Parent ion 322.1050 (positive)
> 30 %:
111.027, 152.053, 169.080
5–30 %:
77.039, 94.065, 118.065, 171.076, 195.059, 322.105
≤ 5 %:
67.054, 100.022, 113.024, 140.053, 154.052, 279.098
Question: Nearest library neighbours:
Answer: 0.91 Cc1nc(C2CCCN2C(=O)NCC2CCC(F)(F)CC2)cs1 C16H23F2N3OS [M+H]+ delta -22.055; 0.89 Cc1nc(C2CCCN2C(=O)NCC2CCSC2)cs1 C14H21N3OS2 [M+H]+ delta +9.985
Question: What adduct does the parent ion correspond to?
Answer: [M+H]+
Question: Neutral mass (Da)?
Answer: 321.0970
Question: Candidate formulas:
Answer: C7H12F5N7O2 (+1.4 ppm), C15H19N3OS2 (+2.4 ppm), C9H22Cl2FN5S (+6.3 ppm); 63 CHNOPSFCl formulas within 10 ppm
Question: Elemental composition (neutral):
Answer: C15H19N3OS2
Question: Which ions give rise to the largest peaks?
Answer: 195.059 C9H11N2OS+, 169.080 C8H13N2S+, 152.053 C8H10NS+, 111.027 C6H7S+, 100.022 C4H6NS+
Question: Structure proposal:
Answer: Cc1nc(C2CCCN2C(=O)NCc2cscc2C)cs1
Question: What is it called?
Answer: 2-(2-methyl-1,3-thiazol-4-yl)-N-[(4-methylthiophen-3-yl)methyl]pyrrolidine-1-carboxamide
Question: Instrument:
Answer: Bruker timsTOF Pro 2
Question: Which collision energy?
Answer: stepped 20/40/60 eV
Question: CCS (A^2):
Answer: 175.2
